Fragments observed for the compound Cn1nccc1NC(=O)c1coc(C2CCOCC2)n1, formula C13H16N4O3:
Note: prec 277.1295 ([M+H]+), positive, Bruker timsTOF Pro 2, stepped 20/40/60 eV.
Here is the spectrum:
m/z | Abundance (%) | Ion
:-: | :-: | :-:
77.039 | 2 | 
94.066 | 5 | C6H8N+
96.056 | 4 | C4H6N3+
106.066 | 3 | C7H8N+
110.061 | 3 | C6H8NO+
122.060 | 4 | C7H8NO+
124.051 | 32 | C5H6N3O+
134.060 | 3 | C8H8NO+
136.076 | 6 | C8H10NO+
150.055 | 6 | C8H8NO2+
152.071 | 5 | C8H10NO2+
154.086 | 6 | C8H12NO2+
180.066 | 31 | C9H10NO3+
198.076 | 2 | 
259.120 | 2 | C13H15N4O2+
277.130 | 100 | C13H17N4O3+
CCS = 171.0
